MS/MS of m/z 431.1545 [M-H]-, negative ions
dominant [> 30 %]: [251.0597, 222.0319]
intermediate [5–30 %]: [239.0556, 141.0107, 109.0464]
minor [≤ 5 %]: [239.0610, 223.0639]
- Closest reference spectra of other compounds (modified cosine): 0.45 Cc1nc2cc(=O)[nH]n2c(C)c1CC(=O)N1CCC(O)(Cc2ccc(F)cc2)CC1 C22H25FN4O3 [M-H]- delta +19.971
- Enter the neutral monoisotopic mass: 432.1616
- Which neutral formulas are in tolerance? C23H26ClFN2O3 (+0.4 ppm), C13H21FN10O6 (-2.7 ppm), C16H29ClN8S2 (-6.3 ppm), C10H23F6N8O2P (+7.4 ppm); 197 CHNOPSFCl formulas within 10 ppm
- MolecularFormula: C23H26ClFN2O3
- Can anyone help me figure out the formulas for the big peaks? 251.0597 C12H12ClN2O2-, 222.0319 C11H9ClNO2-, 109.0464 C7H6F-
- Groups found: alcohol, urea, benzene ring, piperidine, aryl fluoride, aryl chloride
- Structure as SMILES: c1cc(CC2(O)CCN(C(=O)NC3CCOC3c3ccc(Cl)cc3)CC2)ccc1F
- Instrument: Bruker timsTOF Pro 2
- Energy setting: 40 eV
- Collision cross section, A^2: 208.0
